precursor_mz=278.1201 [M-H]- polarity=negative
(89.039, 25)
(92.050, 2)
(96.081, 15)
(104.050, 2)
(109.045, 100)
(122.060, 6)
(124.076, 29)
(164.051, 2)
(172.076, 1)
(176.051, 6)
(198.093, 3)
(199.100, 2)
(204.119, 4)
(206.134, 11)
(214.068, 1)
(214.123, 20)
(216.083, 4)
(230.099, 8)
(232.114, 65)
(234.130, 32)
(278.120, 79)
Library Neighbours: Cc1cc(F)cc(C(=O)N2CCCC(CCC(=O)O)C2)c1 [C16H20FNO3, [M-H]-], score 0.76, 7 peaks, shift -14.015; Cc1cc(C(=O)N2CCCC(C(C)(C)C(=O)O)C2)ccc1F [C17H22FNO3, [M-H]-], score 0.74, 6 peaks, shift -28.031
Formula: C15H18FNO3
Smiles: Cc1cc(F)cc(C(=O)N2CCCC(C)C2C(=O)O)c1
Instrument: Bruker timsTOF Pro 2
Collision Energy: stepped 20/40/60 eV
Ccs: 165.3
